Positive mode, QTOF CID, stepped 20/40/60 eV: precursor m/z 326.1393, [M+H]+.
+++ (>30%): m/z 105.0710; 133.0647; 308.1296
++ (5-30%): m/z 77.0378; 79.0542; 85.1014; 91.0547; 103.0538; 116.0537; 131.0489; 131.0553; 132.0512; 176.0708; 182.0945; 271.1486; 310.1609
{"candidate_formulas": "C19H19NO4 (+1.9 ppm), C17H16FN5O (-5.7 ppm), C9H18ClF2N9 (-6.6 ppm), C14H17F2N5O2 (-9.3 ppm); 44 CHNOPSFCl formulas within 10 ppm", "formula": "C19H19NO4", "precursor_ion": "C19H20NO4+", "smiles": "O=C(O)c1cccc(CCNC(=O)C2COc3ccccc3C2)c1", "name": "3-{2-[(3,4-dihydro-2H-1-benzopyran-3-yl)formamido]ethyl}benzoic acid"}
